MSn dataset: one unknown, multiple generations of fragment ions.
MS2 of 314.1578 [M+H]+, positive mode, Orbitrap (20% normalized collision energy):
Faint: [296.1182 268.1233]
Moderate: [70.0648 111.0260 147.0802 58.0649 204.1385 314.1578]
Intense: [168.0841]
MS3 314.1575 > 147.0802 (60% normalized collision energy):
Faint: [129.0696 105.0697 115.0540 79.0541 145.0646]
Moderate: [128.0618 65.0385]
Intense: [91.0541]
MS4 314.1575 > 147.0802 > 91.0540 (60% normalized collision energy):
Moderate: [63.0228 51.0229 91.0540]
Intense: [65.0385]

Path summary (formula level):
C19H24NOS+ -(C9H13NS)-> C10H11O+ -(C3H4O)-> C7H7+
1. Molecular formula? C19H23NOS
2. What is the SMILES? O=C(CCCc1ccccc1)N(CCc1cccs1)C1CC1
